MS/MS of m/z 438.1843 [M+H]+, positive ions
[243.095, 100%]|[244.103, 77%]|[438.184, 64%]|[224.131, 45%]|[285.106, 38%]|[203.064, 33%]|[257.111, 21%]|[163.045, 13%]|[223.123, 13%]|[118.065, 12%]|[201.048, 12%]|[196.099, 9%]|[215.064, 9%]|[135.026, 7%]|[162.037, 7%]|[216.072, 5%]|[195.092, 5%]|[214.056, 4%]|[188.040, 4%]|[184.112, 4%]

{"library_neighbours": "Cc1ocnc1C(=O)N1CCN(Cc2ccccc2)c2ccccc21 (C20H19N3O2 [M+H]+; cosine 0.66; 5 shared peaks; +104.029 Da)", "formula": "C24H27N3O3S", "fragments": "285.106 C16H17N2OS+; 257.111 C15H17N2S+; 244.103 C14H16N2S+; 243.095 C14H15N2S+; 215.064 C12H11N2S+; 203.064 C11H11N2S+; 201.048 C11H9N2S+; 118.065 C8H8N+", "rdbe": "13", "smiles": "c1(OC)ccc(OC)c(NC(=O)CSC2=NC3(CCCC3)N=C2c2ccc(C)cc2)c1", "instrument": "Orbitrap ID-X, MSn scans merged into one pseudo-MS2", "collision_energy": "merged NCE 20/40/45/60"}
